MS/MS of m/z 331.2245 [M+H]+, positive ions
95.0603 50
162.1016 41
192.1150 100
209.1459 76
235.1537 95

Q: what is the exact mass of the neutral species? 330.2168. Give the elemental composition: C17H26N6O. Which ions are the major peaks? 235.1537 C12H19N4O+, 192.1150 C10H14N3O+, 162.1016 C9H12N3+, 95.0603 C5H7N2+. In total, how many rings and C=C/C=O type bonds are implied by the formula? 8. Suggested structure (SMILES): CCN(Cc1cnn(C)c1)C(=O)C1CNCC1c1cnn(C)c1C. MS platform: Bruker timsTOF Pro 2. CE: 20 eV. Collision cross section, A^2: 175.6.
